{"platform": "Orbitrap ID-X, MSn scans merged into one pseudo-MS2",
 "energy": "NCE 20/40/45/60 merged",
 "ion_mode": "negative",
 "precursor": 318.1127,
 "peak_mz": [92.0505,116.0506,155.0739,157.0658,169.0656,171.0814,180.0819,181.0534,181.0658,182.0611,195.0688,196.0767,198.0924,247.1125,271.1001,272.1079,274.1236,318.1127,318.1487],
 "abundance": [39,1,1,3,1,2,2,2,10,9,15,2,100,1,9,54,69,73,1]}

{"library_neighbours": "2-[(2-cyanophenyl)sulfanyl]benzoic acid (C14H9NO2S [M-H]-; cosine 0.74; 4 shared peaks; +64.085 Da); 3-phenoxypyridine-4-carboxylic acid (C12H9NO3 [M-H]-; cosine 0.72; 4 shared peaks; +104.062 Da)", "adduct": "[M-H]-", "candidate_formulas": "C15H17F4NO2 (+1.4 ppm), C18H19F2NS (-2.0 ppm), C12H18F5NO3 (-2.2 ppm), C20H17NO3 (-2.7 ppm), C12H24ClF2NO2S (+4.8 ppm); 26 CHNOPSFCl formulas within 5 ppm", "formula": "C20H17NO3", "fragments": "274.1236 C19H16NO-, 272.1079 C19H14NO-, 271.1001 C19H13NO-, 198.0924 C13H12NO-, 195.0688 C13H9NO-, 182.0611 C12H8NO-", "rdbe": "13", "smiles": "CC(=O)c1c(O)cc(=O)n(-c2ccccc2)c1-c1ccc(C)cc1"}
